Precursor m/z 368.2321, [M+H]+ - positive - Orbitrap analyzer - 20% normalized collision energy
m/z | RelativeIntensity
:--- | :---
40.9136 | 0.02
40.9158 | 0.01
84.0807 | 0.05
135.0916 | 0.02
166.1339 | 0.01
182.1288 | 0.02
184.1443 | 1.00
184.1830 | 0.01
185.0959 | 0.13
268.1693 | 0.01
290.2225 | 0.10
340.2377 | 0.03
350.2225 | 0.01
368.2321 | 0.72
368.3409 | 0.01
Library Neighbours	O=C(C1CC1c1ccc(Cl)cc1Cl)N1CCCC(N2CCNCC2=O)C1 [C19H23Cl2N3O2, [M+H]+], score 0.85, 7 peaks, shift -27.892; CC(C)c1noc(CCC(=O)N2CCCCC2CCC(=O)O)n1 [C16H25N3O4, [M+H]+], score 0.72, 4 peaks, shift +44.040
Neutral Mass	367.2260
Formula	C22H29N3O2
Precursor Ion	C22H30N3O2+
Smiles	O=C(C1CC12CCCc1ccccc12)N1CCCC(N2CCNCC2=O)C1
